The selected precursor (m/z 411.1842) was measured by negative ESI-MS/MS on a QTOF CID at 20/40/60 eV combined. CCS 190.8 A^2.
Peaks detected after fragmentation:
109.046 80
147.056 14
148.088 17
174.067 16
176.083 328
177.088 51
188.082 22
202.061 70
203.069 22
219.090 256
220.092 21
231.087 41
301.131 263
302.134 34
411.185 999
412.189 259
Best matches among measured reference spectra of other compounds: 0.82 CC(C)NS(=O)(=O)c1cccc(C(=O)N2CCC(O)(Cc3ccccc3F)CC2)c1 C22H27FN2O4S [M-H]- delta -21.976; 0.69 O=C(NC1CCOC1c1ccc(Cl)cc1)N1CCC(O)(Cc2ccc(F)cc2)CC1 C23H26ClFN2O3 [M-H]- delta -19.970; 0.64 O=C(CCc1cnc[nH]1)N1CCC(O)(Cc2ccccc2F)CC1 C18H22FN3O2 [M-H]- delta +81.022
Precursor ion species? [M-H]-
Formulas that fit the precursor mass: C22H25FN4O3 (+1.0 ppm), C18H24N10S (+2.1 ppm), C16H26FN8O2P (+3.5 ppm), C20H24F4N4O (+6.9 ppm); 107 CHNOPSFCl formulas within 10 ppm
Identify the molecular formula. C22H25FN4O3
Identify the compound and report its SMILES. Cc1nc2cc(=O)[nH]n2c(C)c1CC(=O)N1CCC(O)(Cc2ccc(F)cc2)CC1
